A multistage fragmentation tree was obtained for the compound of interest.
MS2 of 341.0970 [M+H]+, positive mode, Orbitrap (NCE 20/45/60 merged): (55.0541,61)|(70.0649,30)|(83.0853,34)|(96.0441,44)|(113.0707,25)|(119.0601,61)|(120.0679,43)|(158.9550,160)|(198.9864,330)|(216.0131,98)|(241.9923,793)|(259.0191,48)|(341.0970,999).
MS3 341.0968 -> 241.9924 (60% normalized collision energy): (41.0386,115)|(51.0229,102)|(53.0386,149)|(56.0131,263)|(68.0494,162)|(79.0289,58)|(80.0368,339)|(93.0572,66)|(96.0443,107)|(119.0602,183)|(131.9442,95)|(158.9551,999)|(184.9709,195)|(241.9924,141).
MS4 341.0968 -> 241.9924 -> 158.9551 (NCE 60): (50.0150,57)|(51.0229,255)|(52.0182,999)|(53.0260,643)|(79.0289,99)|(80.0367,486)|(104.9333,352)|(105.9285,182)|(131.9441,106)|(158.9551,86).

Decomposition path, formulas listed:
C14H22BrN4O+ -(C6H13N)-> C8H9BrN3O+ -(C4H5NO)-> C4H4BrN2+
FORMULA	C14H21BrN4O
SMILES	O=C(NC1CCCCC1)N1CC(Cn2cc(Br)cn2)C1
